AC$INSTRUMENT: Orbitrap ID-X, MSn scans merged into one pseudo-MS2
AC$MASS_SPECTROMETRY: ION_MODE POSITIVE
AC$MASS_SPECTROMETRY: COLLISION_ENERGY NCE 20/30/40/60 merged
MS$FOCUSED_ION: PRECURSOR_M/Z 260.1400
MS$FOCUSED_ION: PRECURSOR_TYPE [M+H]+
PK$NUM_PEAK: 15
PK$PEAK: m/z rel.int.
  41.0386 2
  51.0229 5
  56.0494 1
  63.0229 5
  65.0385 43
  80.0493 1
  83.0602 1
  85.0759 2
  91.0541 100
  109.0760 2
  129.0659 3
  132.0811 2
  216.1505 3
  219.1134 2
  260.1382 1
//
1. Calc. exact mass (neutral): 259.1321
2. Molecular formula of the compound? C14H17N3O2
3. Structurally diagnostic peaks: 91.0541 = benzyl/tropylium
4. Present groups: secondary amine; nitrile; carbamate; benzene ring; piperazine
5. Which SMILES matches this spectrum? N#CCC1CN(C(=O)OCc2ccccc2)CCN1
